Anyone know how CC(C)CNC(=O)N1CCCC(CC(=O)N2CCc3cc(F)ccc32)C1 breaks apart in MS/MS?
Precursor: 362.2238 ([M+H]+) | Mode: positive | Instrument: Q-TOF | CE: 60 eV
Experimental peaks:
mz <- c(136.0563, 146.0408, 126.0920, 164.0514, 138.0721, 109.0454, 81.0701, 108.0810, 80.0495, 83.0493, 79.0544, 109.0649, 82.0655, 84.0810, 124.0762, 96.0814, 98.0966, 81.0338, 126.0346, 91.0548)
intensity <- c(1000, 957, 700, 234, 229, 190, 150, 144, 108, 101, 101, 71, 66, 64, 51, 41, 41, 39, 36, 25)
ion <- c("C8H7FN+", "C9H5FN+", "C7H12NO+", "C9H7FNO+", "C8H9FN+", "C7H6F+", "C6H9+", "C7H10N+", "C5H6N+", "C5H7O+", "C6H7+", "C7H9O+", "C5H8N+", "C5H10N+", "C7H10NO+", "C6H10N+", "C6H12N+", "C5H5O+", NA, NA)
CCS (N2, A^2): 192.3
